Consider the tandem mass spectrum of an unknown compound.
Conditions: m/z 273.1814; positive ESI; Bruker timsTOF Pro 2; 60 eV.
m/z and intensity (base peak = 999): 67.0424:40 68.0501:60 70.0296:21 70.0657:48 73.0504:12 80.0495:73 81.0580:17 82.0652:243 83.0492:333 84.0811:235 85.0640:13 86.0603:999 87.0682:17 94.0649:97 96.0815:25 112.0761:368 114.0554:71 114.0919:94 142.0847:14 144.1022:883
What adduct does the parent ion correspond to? [M+H]+
Which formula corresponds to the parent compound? C13H24N2O4
Compound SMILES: C1(OC)CC(CO)N(CCC(=O)N2CCOCC2)C1
